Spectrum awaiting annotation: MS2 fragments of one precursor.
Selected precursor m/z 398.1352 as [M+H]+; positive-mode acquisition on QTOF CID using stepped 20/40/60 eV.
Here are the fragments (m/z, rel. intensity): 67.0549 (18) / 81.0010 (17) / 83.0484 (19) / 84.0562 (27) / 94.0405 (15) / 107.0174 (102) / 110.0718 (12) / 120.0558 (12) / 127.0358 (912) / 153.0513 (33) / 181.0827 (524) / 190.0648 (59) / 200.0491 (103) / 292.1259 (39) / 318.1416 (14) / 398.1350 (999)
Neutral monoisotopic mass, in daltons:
397.1272
What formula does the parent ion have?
C18H22F2N3O3S+
Annotated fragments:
200.0491 C7H10N3O2S+; 181.0827 C11H11F2+; 127.0358 C7H5F2+
Label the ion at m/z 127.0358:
C7H5F2+
Product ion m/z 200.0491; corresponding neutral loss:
C11H12F2O
Empirical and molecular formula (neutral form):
C18H21F2N3O3S
Rings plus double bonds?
9
Substructures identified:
amide, benzene ring, pyrazole, aryl fluoride
Putative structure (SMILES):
CS(=O)(=O)CCn1ccc(NC(=O)C2(c3cc(F)cc(F)c3)CCCC2)n1
